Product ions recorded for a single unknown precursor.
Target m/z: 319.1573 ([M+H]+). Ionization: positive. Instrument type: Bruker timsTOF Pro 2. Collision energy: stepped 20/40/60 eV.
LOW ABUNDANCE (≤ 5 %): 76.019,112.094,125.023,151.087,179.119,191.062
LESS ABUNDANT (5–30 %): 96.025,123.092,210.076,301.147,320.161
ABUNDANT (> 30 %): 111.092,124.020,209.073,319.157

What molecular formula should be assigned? C16H19FN4O2. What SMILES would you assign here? C1(c2c(C)nn(C)c2C)OCCC1NC(=O)c1ccncc1F.
